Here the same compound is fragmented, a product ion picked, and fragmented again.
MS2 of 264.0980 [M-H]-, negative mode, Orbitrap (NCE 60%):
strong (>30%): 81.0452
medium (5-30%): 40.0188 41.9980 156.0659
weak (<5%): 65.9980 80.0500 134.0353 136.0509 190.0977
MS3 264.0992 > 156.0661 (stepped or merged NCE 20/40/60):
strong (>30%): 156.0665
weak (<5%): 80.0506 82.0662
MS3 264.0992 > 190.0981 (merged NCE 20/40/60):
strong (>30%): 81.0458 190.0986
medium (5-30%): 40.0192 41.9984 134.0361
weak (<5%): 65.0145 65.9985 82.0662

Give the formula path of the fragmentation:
C12H14N3O4- -(C5H4N2O)-> C7H10NO3-
C12H14N3O4- -(C2H2O3)-> C10H12N3O-
Formula: C12H15N3O4
Smiles: Cc1[nH]ncc1C(=O)N1CC2COCC2(C(=O)O)C1
Name: rac-(3aR,6aR)-5-(5-methyl-1H-pyrazole-4-carbonyl)-hexahydro-1H-furo[3,4-c]pyrrole-3a-carboxylic acid
